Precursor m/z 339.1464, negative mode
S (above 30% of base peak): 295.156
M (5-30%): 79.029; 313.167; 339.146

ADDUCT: [M-H]-
FORMULA: C18H20N4O3
FRAGMENTS: 295.156 C17H19N4O-; 79.029 C4H3N2-
NEUTRAL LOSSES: CO2 (carbon dioxide) to 295.156
RDBE: 11
SMILES: O=C(O)c1cnc(C(=O)Nc2ccc(CCN3CCCC3)cc2)cn1
INSTRUMENT: Bruker timsTOF Pro 2
COLLISION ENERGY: 20/40/60 eV combined
CCS: 213.8
